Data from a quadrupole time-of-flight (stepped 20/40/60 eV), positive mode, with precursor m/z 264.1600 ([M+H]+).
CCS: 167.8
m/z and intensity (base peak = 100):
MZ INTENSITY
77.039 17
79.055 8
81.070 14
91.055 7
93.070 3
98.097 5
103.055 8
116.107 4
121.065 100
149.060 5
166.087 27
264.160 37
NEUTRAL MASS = 263.1521
FORMULA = C15H21NO3
SMILES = Cc1ccc(CC(=O)NC2CCC(O)CC2)cc1O
NAME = 2-(3-hydroxy-4-methylphenyl)-N-[(1r,4r)-4-hydroxycyclohexyl]acetamide
